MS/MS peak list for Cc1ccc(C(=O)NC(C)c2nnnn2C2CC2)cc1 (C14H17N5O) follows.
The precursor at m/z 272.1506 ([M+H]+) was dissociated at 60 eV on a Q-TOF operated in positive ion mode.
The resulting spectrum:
65.0387=7 91.0548=100 119.0496=13
CCS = 165.1
